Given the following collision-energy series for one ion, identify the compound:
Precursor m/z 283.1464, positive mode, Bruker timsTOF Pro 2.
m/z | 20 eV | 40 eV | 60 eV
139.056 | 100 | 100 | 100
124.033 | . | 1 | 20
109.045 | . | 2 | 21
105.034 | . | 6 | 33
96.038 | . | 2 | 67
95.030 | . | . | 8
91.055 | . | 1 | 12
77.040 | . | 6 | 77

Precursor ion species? [M+H]+
Interpreted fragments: 139.056 C8H8FO+; 124.033 C7H5FO+; 109.045 C7H6F+; 96.038 C6H5F+
Formula: C14H19FN2O3
Which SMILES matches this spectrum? COc1ccc(CN2CCOC(C)C2C(N)=O)cc1F
